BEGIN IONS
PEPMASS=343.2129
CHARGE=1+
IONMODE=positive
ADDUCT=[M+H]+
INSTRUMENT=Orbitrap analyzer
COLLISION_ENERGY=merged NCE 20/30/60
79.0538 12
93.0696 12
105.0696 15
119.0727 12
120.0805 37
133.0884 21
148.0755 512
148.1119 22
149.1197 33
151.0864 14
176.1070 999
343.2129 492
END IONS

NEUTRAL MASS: 342.2056
FORMULA: C19H26N4O2
SMILES: CCN(CC)c1ccc(C(=O)N2CCC(c3cc(N)on3)CC2)cc1
NAME: 3-{1-[4-(DIETHYLAMINO)BENZOYL]PIPERIDIN-4-YL}-1,2-OXAZOL-5-AMINE
